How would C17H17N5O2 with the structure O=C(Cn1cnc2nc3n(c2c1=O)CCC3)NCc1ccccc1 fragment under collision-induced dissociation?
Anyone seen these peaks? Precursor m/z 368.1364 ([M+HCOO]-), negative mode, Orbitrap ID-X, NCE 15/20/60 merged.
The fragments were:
44.9976 100
61.9877 37
161.0462 29 C7H5N4O-
175.0615 26
189.0769 10
322.1297 74 C17H16N5O2-
